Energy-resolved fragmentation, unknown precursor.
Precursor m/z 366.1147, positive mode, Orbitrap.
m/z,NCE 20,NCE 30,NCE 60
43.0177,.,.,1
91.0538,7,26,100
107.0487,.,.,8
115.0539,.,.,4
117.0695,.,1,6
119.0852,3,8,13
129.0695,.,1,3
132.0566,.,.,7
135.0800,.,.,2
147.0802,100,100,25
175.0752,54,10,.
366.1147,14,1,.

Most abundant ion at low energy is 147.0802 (C10H11O+); at high energy it is 91.0538 (C7H7+).
1. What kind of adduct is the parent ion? [M+H-H2O]+
2. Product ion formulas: 175.0752 C11H11O2+, 147.0802 C10H11O+, 119.0852 C9H11+, 91.0538 C7H7+
3. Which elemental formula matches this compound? C21H21NO4S
4. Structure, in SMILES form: COc1ccccc1C1(C(=O)NCC(O)(c2ccsc2)c2ccco2)CC1
